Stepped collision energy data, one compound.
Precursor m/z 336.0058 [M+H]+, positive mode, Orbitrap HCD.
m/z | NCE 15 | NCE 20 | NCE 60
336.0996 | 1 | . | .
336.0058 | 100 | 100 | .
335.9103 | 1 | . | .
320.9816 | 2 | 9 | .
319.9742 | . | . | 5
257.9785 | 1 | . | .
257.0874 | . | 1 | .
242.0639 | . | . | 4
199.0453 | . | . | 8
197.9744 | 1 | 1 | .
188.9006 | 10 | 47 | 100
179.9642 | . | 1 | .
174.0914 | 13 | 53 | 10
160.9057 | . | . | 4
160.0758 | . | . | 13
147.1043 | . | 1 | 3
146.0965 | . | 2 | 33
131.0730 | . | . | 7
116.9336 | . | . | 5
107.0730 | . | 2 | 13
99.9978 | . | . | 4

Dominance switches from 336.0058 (C15H15BrNOS+) to 188.9006 (C5H2BrOS+) across the collision energy range.
1. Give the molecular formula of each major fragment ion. 188.9006 C5H2BrOS+, 174.0914 C11H12NO+, 160.0758 C10H10NO+, 146.0965 C10H12N+, 107.0730 C7H9N+
2. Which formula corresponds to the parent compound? C15H14BrNOS
3. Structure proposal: CN(C)c1ccc(C=CC(=O)c2ccc(Br)s2)cc1
